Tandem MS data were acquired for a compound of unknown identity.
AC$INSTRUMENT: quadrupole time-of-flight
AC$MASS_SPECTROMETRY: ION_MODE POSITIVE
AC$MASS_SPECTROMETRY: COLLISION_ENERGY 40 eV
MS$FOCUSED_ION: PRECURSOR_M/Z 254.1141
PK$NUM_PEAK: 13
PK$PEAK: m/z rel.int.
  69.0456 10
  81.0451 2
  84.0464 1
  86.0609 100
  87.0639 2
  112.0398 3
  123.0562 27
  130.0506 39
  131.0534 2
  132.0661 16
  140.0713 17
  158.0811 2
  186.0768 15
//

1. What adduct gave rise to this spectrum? [M+H]+
2. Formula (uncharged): C11H15N3O4
3. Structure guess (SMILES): O=C(O)C1COCCN1C(=O)CCn1cccn1
